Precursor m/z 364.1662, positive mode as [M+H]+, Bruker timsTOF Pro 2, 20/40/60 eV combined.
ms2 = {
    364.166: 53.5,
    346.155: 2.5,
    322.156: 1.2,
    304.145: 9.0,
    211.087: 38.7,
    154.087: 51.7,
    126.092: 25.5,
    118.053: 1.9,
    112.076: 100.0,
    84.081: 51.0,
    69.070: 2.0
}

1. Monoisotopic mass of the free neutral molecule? 363.1583
2. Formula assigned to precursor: C21H22N3O3+
3. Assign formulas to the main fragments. 154.087 C8H12NO2+; 112.076 C6H10NO+; 84.081 C5H10N+
4. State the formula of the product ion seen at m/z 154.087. C8H12NO2+
5. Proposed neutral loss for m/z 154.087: C13H10N2O
6. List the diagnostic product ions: 84.081 = tetrahydropyridinium (piperidine type)
7. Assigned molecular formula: C21H21N3O3
8. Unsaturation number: 13
9. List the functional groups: amide, benzene ring, piperidine
10. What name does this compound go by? 1-acetyl-N-[4-(1,3-benzoxazol-2-yl)phenyl]piperidine-3-carboxamide
11. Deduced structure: CC(=O)N1CCCC(C(=O)Nc2ccc(-c3nc4ccccc4o3)cc2)C1
